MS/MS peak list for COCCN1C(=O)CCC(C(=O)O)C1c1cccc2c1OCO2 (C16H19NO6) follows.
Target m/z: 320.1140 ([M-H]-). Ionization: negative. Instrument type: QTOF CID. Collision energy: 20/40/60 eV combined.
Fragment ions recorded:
320.113	100	C16H18NO6-
276.124	59	C15H18NO4-
145.065	20	C10H9O-
175.074	19
91.018	16	C6H3O-
143.052	13
157.065	11	C11H9O-
248.131	5	C14H18NO3-
173.062	4	C11H9O2-
161.063	4
121.027	3
Ion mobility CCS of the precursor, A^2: 185.8
